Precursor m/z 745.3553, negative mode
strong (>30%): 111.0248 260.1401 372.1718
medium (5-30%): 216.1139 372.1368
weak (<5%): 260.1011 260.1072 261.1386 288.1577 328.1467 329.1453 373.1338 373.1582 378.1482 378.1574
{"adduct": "[2M-H]-", "formula": "C20H24FN3O3", "fragments": "260.1401 C14H18N3O2-, 216.1139 C12H14N3O-, 111.0248 C6H4FO-", "smiles": "CC1Cc2c(C(=O)N3CCC(Oc4cccc(F)c4)CC3)n[nH]c2C(C)O1", "name": "rac-1-[(5R,7S)-5,7-dimethyl-1H,4H,5H,7H-pyrano[3,4-c]pyrazole-3-carbonyl]-4-(3-fluorophenoxy)piperidine", "instrument": "Bruker timsTOF Pro 2", "collision_energy": "60 eV", "ccs": "272.1"}
